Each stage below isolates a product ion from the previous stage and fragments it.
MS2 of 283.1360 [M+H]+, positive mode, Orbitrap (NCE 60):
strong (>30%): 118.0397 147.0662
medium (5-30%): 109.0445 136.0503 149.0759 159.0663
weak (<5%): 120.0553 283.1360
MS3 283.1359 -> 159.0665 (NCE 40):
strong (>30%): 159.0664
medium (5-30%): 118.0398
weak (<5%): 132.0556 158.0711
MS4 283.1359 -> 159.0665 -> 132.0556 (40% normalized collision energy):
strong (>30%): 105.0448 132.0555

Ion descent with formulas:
C16H16FN4+ -(C8H9F)-> C8H7N4+ -(CHN)-> C7H6N3+
State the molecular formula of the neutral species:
C16H15FN4
In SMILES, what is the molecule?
[nH]1ccc2c(N3CCC(c4ccccc4F)C3)ncnc12
